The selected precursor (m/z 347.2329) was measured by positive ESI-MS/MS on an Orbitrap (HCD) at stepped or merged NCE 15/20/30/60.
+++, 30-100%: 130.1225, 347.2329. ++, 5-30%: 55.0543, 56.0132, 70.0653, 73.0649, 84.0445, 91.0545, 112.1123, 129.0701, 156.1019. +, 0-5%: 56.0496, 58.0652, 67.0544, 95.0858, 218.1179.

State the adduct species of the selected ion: [M+H]+
What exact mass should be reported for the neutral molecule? 346.2256
What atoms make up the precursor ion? C20H31N2O3+
Major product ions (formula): 130.1225 C7H16NO+; 73.0649 C4H9O+; 55.0543 C4H7+
Label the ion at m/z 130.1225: C7H16NO+
What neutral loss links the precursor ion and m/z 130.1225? C13H15NO2
Composition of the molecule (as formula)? C20H30N2O3
Note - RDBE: 7
List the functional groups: urea, benzene ring, morpholine
Give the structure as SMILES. CC1CN(C(=O)NCC2(c3ccccc3)CCOCC2)CC(C)(C)O1
